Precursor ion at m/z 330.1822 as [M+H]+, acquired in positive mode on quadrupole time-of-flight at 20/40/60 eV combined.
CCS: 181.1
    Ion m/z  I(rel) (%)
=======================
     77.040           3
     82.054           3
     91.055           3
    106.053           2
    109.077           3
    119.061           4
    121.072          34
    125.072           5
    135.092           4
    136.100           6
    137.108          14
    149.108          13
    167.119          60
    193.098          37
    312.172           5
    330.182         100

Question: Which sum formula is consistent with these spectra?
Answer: C18H23N3O3
Question: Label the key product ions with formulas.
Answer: 312.172 C18H22N3O2+; 193.098 C10H13N2O2+; 167.119 C9H15N2O+; 149.108 C9H13N2+; 137.108 C8H13N2+; 136.100 C8H12N2+; 135.092 C8H11N2+; 125.072 C6H9N2O+
Question: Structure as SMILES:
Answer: CCn1ccnc1C1OCCC1C(=O)NCc1cccc(CO)c1
